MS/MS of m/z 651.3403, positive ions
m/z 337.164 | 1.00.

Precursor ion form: [2M+Na]+. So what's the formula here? C17H22N4O2. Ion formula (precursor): C34H44N8NaO4+. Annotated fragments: 337.164 C17H22N4NaO2+. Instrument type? Bruker timsTOF Pro 2. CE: stepped 20/40/60 eV. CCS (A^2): 243.8.
